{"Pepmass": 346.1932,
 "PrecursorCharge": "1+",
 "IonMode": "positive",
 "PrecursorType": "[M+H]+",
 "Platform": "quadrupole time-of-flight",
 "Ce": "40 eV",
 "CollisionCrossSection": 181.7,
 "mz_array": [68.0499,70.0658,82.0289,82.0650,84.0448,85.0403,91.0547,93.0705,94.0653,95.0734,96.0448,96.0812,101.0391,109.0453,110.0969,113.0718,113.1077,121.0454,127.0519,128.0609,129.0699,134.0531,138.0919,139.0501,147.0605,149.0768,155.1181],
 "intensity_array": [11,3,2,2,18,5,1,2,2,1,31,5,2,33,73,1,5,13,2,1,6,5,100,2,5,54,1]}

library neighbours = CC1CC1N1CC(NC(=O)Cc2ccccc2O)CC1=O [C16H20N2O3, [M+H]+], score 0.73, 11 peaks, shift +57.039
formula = C19H24FN3O2
diagnostic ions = 109.0453 = fluorobenzyl
smiles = CC1CC1N1CC(NC(=O)NC2(c3cccc(F)c3)CCC2)CC1=O
name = 3-[1-(3-fluorophenyl)cyclobutyl]-1-[1-(2-methylcyclopropyl)-5-oxopyrrolidin-3-yl]urea
